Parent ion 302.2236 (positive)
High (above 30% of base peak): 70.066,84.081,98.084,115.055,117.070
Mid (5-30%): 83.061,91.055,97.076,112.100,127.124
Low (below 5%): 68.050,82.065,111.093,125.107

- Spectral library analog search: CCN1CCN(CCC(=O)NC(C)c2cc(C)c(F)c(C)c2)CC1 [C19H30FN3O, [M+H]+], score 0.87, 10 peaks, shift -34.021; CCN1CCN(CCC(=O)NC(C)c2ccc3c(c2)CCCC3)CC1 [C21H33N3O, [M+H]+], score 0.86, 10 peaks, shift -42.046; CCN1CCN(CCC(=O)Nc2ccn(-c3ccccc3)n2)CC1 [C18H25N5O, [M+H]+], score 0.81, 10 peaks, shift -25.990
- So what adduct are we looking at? [M+H]+
- State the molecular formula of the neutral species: C18H27N3O
- Parent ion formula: C18H28N3O+
- Fragment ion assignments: 117.070 C9H9+; 84.081 C5H10N+; 70.066 C4H8N+
- Indicative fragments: 91.055 = benzyl/tropylium
- In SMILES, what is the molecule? C1Cc2ccccc2C1NC(=O)CCN1CCN(CC)CC1
- Which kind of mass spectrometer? Bruker timsTOF Pro 2
- Collision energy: 60 eV
- Collision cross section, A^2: 181.5
